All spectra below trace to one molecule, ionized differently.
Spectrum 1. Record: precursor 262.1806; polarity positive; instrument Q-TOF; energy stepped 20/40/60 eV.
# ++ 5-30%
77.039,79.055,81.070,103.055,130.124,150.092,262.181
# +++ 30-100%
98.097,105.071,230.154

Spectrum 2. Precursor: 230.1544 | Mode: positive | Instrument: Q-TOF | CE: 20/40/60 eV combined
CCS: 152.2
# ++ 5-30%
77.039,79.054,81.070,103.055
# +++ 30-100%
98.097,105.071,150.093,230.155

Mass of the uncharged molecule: 261.1733 from 262.1806 as [M+H]+; 261.1733 from 230.1544 as [M+H-CH3OH]+.
1. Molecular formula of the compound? C16H23NO2
2. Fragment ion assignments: from the [M+H-CH3OH]+ precursor, 150.093 C9H12NO+; 105.071 C8H9+; 98.097 C6H12N+; 79.054 C6H7+; 77.039 C6H5+
3. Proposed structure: COC1CCCCC1NC(=O)C(C)c1ccccc1
